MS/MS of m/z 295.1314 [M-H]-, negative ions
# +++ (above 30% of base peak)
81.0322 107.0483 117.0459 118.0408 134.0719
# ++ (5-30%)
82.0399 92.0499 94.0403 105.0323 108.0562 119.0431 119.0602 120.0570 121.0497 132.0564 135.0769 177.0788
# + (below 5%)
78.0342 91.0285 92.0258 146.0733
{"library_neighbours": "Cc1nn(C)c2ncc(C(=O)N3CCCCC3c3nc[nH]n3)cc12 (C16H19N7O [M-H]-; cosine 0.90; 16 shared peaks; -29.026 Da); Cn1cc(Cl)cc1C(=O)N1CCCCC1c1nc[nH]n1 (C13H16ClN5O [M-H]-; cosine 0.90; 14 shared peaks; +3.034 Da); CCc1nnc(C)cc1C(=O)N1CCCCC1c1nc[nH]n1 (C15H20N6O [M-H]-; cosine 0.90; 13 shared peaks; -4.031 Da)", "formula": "C15H16N6O", "smiles": "c1(C#N)ccc(C(=O)N2CCCCC2c2nc[nH]n2)nc1C", "instrument": "Bruker timsTOF Pro 2", "collision_energy": "60 eV", "ccs": "173.8"}
